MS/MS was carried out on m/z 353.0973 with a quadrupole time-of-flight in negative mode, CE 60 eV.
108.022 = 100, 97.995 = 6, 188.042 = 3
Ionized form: [M-H]-. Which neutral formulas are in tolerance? C19H18N2O3S (+2.2 ppm), C18H23ClO3S (-3.0 ppm), C11H14F4N6O3 (-5.0 ppm), C12H21ClFN4O3P (+6.2 ppm), C11H15ClN10O2 (-6.3 ppm); 106 CHNOPSFCl formulas within 10 ppm. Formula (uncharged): C19H18N2O3S. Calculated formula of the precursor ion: C19H17N2O3S-. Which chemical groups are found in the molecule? amide; methoxy; benzene ring; thiazole. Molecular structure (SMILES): COc1ccc(OCC(=O)Nc2ncc(Cc3ccccc3)s2)cc1.
